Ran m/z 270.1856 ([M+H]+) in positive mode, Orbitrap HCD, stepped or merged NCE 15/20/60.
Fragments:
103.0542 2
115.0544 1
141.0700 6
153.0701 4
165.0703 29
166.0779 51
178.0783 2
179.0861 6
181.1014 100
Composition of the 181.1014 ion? C14H13+
Identify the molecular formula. C18H23NO
Functional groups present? tertiary amine; benzene ring
Translate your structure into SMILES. Cc1ccccc1C(OCCN(C)C)c1ccccc1
Identified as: Lopac-O-3752
